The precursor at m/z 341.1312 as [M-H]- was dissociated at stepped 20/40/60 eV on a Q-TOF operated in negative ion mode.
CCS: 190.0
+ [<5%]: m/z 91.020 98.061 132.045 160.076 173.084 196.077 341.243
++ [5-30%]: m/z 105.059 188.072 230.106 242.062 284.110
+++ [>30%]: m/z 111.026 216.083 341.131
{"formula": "C19H19FN2O3", "groups": "amide, benzene ring, aryl fluoride", "smiles": "CNC(=O)C1(C(=O)Nc2cccc(COc3cccc(F)c3)c2)CC1", "name": "N1-{3-[(3-fluorophenoxy)methyl]phenyl}-N'1-methylcyclopropane-1,1-dicarboxamide"}
